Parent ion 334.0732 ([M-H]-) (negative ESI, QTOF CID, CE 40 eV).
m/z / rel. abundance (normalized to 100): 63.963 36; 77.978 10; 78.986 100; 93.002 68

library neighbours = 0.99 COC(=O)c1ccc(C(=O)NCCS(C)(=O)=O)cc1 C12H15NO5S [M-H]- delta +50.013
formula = C14H16F3NO3S
name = N-(2-methanesulfonylethyl)-1-[3-(trifluoromethyl)phenyl]cyclopropane-1-carboxamide
smiles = CS(=O)(=O)CCNC(=O)C1(c2cccc(C(F)(F)F)c2)CC1
